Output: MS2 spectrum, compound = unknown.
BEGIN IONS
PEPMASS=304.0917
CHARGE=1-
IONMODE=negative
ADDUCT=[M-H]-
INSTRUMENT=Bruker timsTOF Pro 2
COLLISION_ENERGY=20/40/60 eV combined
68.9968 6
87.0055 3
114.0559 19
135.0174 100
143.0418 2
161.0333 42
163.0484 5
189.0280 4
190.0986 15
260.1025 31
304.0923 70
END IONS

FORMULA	C12H14F3N3O3
SMILES	CC(C(=O)N1CCCC1C(=O)O)n1ccc(C(F)(F)F)n1
